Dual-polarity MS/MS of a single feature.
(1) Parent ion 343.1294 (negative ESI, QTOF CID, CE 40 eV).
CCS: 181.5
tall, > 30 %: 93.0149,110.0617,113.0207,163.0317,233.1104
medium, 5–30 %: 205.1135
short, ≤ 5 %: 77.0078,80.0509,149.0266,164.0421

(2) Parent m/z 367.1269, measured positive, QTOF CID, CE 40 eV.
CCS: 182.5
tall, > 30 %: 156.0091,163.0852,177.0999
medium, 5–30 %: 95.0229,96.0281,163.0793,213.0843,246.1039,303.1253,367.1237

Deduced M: 344.1367 from 343.1294 as [M-H]-, 344.1377 from 367.1269 as [M+Na]+.
{"formula": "C16H22F2N2O2S", "fragments": "from the [M+Na]+ precursor, 303.1253 C15H18F2N2NaO+, 177.0999 C8H14N2NaO+, 156.0091 C4H7NNaO2S+", "smiles": "CS(=O)CCNC(=O)N(Cc1cc(F)ccc1F)C1CCCC1"}
